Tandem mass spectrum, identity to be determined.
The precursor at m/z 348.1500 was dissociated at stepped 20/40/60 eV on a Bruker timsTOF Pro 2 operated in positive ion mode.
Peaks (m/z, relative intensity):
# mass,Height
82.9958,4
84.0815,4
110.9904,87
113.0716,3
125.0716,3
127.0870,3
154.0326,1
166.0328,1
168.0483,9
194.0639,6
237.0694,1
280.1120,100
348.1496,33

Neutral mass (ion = [M+H]+): 348.1500 - 1.0073 = 347.1427 Da.
Tolerance 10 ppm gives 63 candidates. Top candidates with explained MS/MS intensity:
C16H21N5O2S +3.2 ppm, 100%
C12H21N5O7 -4.0 ppm, 100%
C11H22ClN9S +5.7 ppm, 100%
C13H19F2N5O4 +6.4 ppm, 100%
C16H21N5O2S and C12H21N5O7 tie on the fragments. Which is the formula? C16H21N5O2S (+3.2 ppm, RDBE 9).
Candidate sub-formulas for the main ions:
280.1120 C13H18N3O2S+, loss of C3H4N2
194.0639 C10H12NOS+, loss of C6H10N4O
168.0483 C8H10NOS+, loss of C8H12N4O
125.0716 C6H9N2O+, loss of C10H13N3OS
110.9904 C5H3OS+, loss of C11H19N5O
84.0815 C5H10N+, loss of C11H12N4O2S
82.9958 C4H3S+, loss of C12H19N5O2
Pieces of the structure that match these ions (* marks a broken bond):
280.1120 *CCNC(=O)N1CCCN(C(=O)c2ccsc2)CC1
194.0639 *CCCN(CC*)C(=O)c1ccsc1
110.9904 *C(=O)c1ccsc1
82.9958 *c1ccsc1
Identified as O=C(NCCn1ccnc1)N1CCCN(C(=O)c2ccsc2)CC1 (molecular formula C16H21N5O2S).
